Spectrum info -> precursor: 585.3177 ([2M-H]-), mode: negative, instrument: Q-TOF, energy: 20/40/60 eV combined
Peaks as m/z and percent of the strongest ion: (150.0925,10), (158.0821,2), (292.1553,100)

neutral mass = 293.1627
formula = C16H23NO4
rdbe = 6
smiles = C1CC2C=CC1C(C(=O)NC1(CC(=O)O)CCOCC1)C2
name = rac-2-{4-[(1R,2R,4R)-bicyclo[2.2.2]oct-5-ene-2-amido]oxan-4-yl}acetic acid
